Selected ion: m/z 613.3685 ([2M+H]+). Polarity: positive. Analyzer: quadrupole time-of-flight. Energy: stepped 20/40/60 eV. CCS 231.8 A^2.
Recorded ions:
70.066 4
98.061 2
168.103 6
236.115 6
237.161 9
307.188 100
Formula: C14H22N6O2. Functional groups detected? amide, lactam, pyrrolidine. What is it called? 1-(propan-2-yl)-5-[2-(1H-1,2,3,4-tetrazol-5-yl)pyrrolidine-1-carbonyl]piperidin-2-one. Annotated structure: CC(C)N1CC(C(=O)N2CCCC2c2nnn[nH]2)CCC1=O.
